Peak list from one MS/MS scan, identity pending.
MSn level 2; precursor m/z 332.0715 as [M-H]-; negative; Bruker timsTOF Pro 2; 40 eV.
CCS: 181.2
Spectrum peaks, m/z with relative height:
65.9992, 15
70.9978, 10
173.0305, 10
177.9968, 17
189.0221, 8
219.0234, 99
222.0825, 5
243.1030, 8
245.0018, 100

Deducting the [M-H]- adduct from the precursor gives 332.0715 + 1.0073 = 333.0788 Da.
Searched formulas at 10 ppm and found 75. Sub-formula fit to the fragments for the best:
C15H15N3O4S +1.3 ppm, 100%
C10H16ClN7O2S +3.9 ppm, 100%
C9H16N7O3PS +4.4 ppm, 100%
Fragment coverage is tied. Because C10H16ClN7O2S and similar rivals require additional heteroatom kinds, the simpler C15H15N3O4S is chosen (+1.3 ppm; RDBE 10).
Taking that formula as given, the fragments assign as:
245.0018 C11H5N2O3S-, loss of morpholine (C4H9NO)
219.0234 C10H7N2O2S-, loss of C5H7NO2
177.9968 C8H4NO2S-, loss of C7H10N2O2
173.0305 C10H7NS-, loss of C5H7N2O4
65.9992 C3NO-, loss of C12H14N2O3S
Fragment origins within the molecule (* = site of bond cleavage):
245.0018 *C(=O)Cc1nc(-c2ccc([N+](=O)[O-])cc2)cs1
219.0234 *Cc1nc(-c2ccc([N+](=O)[O-])cc2)cs1
173.0305 *Cc1nc(-c2ccc(*)cc2)cs1
What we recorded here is 1-(morpholin-4-yl)-2-[4-(4-nitrophenyl)-1,3-thiazol-2-yl]ethan-1-one, with formula C15H15N3O4S and SMILES O=C(Cc1nc(-c2ccc([N+](=O)[O-])cc2)cs1)N1CCOCC1.
